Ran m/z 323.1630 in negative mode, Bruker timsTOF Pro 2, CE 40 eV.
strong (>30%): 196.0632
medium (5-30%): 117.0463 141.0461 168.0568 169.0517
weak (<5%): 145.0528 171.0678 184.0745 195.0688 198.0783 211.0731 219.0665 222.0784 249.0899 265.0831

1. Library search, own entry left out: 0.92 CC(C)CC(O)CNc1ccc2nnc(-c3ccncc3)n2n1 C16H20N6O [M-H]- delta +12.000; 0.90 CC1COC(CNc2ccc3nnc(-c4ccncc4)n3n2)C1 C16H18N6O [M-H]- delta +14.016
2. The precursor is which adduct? [M-H]-
3. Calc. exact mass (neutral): 324.1699
4. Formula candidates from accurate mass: C17H20N6O (+1.3 ppm), C17H28N2S2 (+2.7 ppm), C15H25N4O2P (-3.8 ppm), C22H22F2 (+4.1 ppm), C13H26ClFN4O2 (-7.9 ppm); 34 CHNOPSFCl formulas within 10 ppm
5. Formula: C17H20N6O
6. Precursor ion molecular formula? C17H19N6O-
7. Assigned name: N-[(1-ethoxycyclobutyl)methyl]-3-(pyridin-4-yl)-[1,2,4]triazolo[4,3-b]pyridazin-6-amine
8. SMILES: CCOC1(CNc2ccc3nnc(-c4ccncc4)n3n2)CCC1
